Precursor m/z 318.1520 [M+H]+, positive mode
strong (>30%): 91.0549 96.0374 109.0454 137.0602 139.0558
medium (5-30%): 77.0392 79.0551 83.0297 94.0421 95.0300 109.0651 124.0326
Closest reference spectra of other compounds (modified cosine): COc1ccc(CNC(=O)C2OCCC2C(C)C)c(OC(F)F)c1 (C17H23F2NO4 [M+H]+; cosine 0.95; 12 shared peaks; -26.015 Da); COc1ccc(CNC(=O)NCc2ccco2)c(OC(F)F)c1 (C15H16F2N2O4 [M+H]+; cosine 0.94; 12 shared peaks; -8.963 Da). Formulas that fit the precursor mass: C9H25FN5O2PS (-1.1 ppm), C15H21F2NO4 (+2.7 ppm), C15H25Cl2N3 (+6.8 ppm), C16H22F3NS (+7.0 ppm), C13H21ClFN5O (+9.0 ppm); 36 CHNOPSFCl formulas within 10 ppm. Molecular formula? C15H21F2NO4. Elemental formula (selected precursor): C15H22F2NO4+. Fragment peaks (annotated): 139.0558 C8H8FO+, 137.0602 C8H9O2+, 109.0651 C7H9O+, 109.0454 C7H6F+. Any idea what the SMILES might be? COc1ccc(CNCC2CCC(CO)O2)c(OC(F)F)c1. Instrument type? Bruker timsTOF Pro 2. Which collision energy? 60 eV. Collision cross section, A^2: 170.1.
